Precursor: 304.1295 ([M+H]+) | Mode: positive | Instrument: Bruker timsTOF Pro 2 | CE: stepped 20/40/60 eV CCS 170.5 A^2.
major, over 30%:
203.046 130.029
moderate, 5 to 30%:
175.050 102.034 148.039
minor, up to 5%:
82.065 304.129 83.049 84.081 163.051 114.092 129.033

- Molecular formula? C15H17N3O4
- Report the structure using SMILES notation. O=C(Cn1[nH]c(=O)c2ccccc2c1=O)NCC1CCOC1
